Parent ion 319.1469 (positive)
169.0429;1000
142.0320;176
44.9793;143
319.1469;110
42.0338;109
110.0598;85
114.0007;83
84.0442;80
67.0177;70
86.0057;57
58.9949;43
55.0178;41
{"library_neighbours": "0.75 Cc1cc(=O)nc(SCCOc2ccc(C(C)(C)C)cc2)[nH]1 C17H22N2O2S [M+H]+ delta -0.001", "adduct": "[M+H]+", "formula": "C17H22N2O2S", "smiles": "Cc1ccc(C(C)C)c(OCCSc2nc(=O)cc(C)[nH]2)c1", "instrument": "Orbitrap ID-X, MSn scans merged into one pseudo-MS2", "collision_energy": "NCE 20/30/40/60 merged"}
